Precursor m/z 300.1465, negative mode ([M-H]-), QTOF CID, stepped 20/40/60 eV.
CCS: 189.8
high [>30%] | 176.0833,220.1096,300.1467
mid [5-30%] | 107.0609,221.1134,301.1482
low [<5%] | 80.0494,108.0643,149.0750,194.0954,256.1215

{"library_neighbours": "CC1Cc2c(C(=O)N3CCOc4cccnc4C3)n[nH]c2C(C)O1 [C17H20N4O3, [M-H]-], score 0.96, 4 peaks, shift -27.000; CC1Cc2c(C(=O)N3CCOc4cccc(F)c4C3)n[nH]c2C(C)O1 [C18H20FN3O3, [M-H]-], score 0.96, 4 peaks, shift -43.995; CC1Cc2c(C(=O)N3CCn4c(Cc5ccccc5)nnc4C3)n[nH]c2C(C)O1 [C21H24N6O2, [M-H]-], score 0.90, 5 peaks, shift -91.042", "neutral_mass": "301.1539", "candidate_formulas": "C15H19N5O2 (-0.3 ppm), C10H22F3N5S (-3.4 ppm), C14H24ClN3O2 (-6.4 ppm); 22 CHNOPSFCl formulas within 10 ppm", "formula": "C15H19N5O2", "fragments": "220.1096 C11H14N3O2-, 176.0833 C9H10N3O-, 107.0609 C6H7N2-", "smiles": "n12cncc1CN(C(=O)c1n[nH]c3c1CC(C)OC3C)CC2"}
